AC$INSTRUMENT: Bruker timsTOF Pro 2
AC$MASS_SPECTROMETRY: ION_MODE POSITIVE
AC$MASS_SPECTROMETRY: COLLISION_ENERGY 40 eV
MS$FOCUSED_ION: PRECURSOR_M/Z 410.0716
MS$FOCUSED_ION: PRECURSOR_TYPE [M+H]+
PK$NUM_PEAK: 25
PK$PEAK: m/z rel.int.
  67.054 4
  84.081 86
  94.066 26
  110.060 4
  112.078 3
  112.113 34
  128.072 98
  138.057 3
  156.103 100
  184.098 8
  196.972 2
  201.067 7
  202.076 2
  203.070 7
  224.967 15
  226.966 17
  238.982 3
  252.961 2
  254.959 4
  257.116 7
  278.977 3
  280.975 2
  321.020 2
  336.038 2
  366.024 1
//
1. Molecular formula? C17H20BrN3O4
2. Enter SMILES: CCOC(=O)N1CCCC(C(=O)N2CC(=O)Nc3cc(Br)ccc32)C1
